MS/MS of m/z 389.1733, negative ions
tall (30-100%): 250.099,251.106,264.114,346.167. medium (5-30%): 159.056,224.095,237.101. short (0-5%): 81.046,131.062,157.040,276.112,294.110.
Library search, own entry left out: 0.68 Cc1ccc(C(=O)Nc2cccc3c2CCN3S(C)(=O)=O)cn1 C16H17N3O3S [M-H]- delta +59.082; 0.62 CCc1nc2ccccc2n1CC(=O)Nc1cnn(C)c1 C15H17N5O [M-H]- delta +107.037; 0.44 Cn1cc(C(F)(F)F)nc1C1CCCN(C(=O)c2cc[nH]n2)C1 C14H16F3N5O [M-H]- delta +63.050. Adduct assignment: [M-H]-. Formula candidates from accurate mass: C21H22N6O2 (+0.4 ppm), C15H27ClF4N4O (-1.0 ppm), C29H23F (+5.6 ppm); 102 CHNOPSFCl formulas within 10 ppm. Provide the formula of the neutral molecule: C21H22N6O2. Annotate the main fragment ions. 346.167 C20H20N5O-; 264.114 C16H14N3O-; 250.099 C15H12N3O-. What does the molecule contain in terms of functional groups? amide; aniline nitrogen; urea; benzene ring; imidazole. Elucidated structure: C(N)(=O)N1CCc2ccc(NC(=O)c3ccc(NCc4nccn4C)cc3)cc21. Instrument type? Bruker timsTOF Pro 2. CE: 40 eV. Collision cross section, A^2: 209.4.
